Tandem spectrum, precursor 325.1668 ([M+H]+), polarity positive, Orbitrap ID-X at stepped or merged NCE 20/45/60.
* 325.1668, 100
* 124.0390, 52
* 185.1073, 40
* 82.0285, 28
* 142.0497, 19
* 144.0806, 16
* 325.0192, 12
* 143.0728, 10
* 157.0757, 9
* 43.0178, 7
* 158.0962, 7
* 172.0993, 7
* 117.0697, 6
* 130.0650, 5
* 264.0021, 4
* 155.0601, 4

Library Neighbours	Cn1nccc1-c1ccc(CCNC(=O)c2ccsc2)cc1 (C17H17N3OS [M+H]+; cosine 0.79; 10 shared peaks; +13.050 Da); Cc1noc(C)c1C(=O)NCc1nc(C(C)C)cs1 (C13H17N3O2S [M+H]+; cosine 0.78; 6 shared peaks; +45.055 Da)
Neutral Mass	324.1586
Formula	C18H20N4O2
Fragments	185.1073 C12H13N2+; 157.0757 C10H9N2+; 124.0390 C6H6NO2+; 82.0285 C4H4NO+; 43.0178 C2H3O+
Rdbe	11
Smiles	Cc1noc(C)c1C(=O)NCCc1ccc(-c2cnn(C)c2)cc1
